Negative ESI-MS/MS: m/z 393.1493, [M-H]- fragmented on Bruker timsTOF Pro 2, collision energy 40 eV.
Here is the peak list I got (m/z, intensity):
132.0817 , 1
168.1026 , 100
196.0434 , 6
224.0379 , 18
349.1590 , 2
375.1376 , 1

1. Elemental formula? C19H26N2O5S
2. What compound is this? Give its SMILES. CNS(=O)(=O)c1ccc(CCC(=O)N2C(C(=O)O)CC3CCCCC32)cc1
